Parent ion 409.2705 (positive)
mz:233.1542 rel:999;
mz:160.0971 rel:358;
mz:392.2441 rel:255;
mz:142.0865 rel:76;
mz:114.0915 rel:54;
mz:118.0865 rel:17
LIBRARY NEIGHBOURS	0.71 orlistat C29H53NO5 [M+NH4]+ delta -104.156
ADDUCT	[M+NH4]+
NEUTRAL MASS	391.2359
FORMULA	C22H33NO5
FRAGMENTS	392.2441 C22H34NO5+; 233.1542 C15H21O2+; 160.0971 C7H14NO3+
NEUTRAL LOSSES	H3N (ammonia from the adduct) to 392.2441
CLASS	Organoheterocyclic compounds / Naphthofurans
NP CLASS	Terpenoids; Sesquiterpenoids
SMILES	CC(=O)NC(C(=O)OC1CCC(C)(C)C2CCC3=C(COC3=O)C12C)C(C)C
NAME	Purpuride
REPORTED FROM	Penicillium purpurogenum
INSTRUMENT	Orbitrap ID-X
COLLISION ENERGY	20% (normalized)
